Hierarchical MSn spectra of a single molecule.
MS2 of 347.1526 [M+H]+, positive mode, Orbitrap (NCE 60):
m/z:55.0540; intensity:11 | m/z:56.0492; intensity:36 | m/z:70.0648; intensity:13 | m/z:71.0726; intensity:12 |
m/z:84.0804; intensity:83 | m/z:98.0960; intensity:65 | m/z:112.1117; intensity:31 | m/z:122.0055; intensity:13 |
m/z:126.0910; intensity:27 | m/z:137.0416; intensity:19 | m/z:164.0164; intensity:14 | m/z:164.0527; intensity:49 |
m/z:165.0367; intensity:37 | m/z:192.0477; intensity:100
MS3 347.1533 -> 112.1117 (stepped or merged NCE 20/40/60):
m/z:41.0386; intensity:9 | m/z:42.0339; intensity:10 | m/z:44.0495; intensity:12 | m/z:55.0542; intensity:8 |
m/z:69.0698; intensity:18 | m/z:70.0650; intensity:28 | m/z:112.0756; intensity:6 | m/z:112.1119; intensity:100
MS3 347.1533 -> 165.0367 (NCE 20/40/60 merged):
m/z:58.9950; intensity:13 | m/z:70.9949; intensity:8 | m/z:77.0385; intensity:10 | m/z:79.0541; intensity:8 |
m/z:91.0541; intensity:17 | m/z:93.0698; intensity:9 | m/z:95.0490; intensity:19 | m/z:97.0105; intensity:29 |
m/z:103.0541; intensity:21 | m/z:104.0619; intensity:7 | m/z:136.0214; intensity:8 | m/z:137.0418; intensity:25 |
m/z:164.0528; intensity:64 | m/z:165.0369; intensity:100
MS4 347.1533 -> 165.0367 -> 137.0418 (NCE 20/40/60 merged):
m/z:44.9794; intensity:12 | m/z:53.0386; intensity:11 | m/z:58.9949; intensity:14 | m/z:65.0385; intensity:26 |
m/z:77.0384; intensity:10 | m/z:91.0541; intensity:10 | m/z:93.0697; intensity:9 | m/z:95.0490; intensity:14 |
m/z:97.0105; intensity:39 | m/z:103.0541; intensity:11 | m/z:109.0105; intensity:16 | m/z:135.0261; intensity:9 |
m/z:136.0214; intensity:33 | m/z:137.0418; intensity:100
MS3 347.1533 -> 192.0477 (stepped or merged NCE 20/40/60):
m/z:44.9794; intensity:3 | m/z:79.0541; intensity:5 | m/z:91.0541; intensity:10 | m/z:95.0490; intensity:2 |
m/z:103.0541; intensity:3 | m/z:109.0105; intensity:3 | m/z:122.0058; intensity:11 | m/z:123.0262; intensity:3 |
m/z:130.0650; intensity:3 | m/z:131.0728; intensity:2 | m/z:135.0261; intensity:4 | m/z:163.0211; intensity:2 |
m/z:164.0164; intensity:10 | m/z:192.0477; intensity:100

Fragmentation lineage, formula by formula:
C17H23N4O2S+ -(C10H9N3O2S)-> C7H14N+
{"formula": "C17H22N4O2S", "smiles": "CC1CCN(C(=O)Cn2nnc3sc4c(c3c2=O)CCCC4)CC1"}
